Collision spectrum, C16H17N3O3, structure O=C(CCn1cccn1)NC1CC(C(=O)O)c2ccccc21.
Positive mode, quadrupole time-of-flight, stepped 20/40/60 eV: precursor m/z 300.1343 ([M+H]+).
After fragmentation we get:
# strong [over 30%]
115.055,123.056,133.065,140.082,161.060
# medium [5 to 30%]
69.046,72.045,91.055,105.071,117.070,232.098,300.135
